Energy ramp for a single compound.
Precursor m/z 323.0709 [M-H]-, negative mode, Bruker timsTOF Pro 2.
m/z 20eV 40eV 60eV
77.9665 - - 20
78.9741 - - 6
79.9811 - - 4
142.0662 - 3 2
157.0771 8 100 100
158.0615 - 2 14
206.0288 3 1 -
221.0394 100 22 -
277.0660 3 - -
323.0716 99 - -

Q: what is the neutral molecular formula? C14H16N2O5S
Give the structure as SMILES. Cc1cnc2c(S(=O)(=O)NCC(C)(O)C(=O)O)cccc2c1
